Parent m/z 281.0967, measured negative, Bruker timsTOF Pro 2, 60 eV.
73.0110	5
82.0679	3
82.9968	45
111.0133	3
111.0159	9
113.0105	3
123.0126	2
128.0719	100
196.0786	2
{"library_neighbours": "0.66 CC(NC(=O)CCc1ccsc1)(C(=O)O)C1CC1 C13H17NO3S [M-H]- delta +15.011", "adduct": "[M-H]-", "neutral_mass": "282.1038", "formula": "C13H18N2O3S", "fragments": "128.0719 C6H10NO2-, 111.0159 C5H5NS-, 82.9968 C4H3S-, 82.0679 C5H8N-", "groups": "carboxylic acid; amide; pyrrolidine; thiazole", "smiles": "O=C(O)C1(C)CCCN1C(=O)CCc1csc(C)n1"}
